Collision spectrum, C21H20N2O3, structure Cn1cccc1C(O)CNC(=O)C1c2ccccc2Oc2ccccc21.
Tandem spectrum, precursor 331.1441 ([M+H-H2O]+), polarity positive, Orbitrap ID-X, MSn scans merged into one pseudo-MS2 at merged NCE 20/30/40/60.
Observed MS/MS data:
98.0150; 2
102.0463; 2
126.0463; 4
150.0463; 10
151.0541; 3
152.0619; 29
181.0647; 100
331.1443; 5
